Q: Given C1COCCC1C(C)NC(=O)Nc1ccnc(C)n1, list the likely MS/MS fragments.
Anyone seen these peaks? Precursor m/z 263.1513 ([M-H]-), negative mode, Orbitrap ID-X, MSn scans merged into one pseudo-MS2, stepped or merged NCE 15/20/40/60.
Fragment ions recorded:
108.057   100; 67.030   30; 40.019   16; 263.151   7; 65.014   5; 50.003   5; 92.025   5; 41.014   4
